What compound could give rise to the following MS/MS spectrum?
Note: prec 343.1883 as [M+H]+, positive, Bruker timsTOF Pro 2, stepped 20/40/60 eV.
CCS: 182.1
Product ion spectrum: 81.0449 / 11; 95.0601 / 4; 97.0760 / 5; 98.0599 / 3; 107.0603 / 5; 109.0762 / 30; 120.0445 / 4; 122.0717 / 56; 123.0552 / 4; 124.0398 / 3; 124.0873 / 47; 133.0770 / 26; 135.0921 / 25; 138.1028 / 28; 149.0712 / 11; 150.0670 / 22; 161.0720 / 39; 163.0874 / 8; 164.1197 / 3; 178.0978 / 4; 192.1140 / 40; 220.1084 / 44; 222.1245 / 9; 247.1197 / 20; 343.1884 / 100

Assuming [M+H]+, subtracting the adduct gives 343.1883 - 1.0073 = 342.1810 Da for the neutral.
Mass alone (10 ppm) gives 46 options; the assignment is C17H22N6O2, error +1.8 ppm, RDBE 10.
Breaking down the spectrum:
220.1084 C11H14N3O2+, loss of C6H9N3
192.1140 C10H14N3O+, loss of C7H9N3O
161.0720 C9H9N2O+, loss of C8H14N4O
138.1028 C7H12N3+, loss of C10H11N3O2
124.0873 C6H10N3+, loss of C11H13N3O2
122.0717 C6H8N3+, loss of C11H15N3O2
109.0762 C6H9N2+, loss of C11H14N4O2
Structural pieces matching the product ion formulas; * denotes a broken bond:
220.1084 *C(=O)C1CC(=O)N(C)C1c1cnn(C)c1C
192.1140 *C1CC(=O)N(C)C1c1cnn(C)c1C
138.1028 *C(c1cnn(C)c1C)N(*)C
124.0873 *N1CCn2cncc2C1
Best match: N1(C)C(=O)CC(C(=O)N2CCn3cncc3C2)C1c1cnn(C)c1C [C17H22N6O2]
